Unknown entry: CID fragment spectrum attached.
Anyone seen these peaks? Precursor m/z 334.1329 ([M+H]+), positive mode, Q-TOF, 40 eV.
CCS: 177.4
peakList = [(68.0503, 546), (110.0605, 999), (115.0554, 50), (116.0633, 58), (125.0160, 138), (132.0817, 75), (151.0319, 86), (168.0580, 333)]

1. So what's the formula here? C17H20ClN3O2
2. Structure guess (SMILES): Cc1noc(C)c1CN(C)C(=O)NC1CC1c1ccccc1Cl
